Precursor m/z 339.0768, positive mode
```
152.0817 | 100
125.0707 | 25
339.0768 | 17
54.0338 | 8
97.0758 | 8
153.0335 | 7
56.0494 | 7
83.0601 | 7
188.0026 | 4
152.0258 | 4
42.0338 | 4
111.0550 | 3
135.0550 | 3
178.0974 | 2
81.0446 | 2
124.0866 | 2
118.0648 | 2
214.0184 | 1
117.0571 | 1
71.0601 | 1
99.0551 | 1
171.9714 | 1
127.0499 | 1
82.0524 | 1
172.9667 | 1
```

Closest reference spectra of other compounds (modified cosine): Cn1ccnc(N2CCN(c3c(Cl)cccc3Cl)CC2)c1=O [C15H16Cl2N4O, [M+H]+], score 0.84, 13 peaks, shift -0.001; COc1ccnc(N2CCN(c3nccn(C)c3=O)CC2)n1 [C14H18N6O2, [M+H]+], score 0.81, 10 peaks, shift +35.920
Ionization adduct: [M+H]+
Monoisotopic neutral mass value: 338.0701
Formulas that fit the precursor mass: C15H16Cl2N4O (-1.8 ppm), C19H15O4P (-3.8 ppm), C10H18ClF3N2O3S (+4.9 ppm); 58 CHNOPSFCl formulas within 5 ppm
Anyone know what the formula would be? C15H16Cl2N4O
Determine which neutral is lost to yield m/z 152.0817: C8H7Cl2N
Structure, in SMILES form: Cn1ccnc(N2CCN(c3cccc(Cl)c3Cl)CC2)c1=O
Which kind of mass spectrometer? Orbitrap ID-X, MSn scans merged into one pseudo-MS2
Collision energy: NCE 20/30/40/60 merged
